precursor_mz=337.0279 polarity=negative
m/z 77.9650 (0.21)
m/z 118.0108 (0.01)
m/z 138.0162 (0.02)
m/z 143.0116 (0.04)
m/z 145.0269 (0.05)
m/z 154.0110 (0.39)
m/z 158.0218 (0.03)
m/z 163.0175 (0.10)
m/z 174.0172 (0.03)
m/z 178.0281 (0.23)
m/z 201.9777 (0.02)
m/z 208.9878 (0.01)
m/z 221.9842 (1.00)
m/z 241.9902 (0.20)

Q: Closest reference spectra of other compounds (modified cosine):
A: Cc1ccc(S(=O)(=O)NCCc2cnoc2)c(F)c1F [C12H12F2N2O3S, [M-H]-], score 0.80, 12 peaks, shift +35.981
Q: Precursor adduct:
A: [M-H]-
Q: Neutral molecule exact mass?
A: 338.0348
Q: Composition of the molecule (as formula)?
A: C12H10F4N2O3S
Q: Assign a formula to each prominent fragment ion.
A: 241.9902 C7H4F4NO2S-; 221.9842 C7H3F3NO2S-; 77.9650 NO2S-
Q: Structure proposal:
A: O=S(=O)(NCCc1cnoc1)c1cc(C(F)(F)F)ccc1F
Q: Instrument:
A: Bruker timsTOF Pro 2
Q: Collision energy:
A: 40 eV
Q: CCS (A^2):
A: 165.1
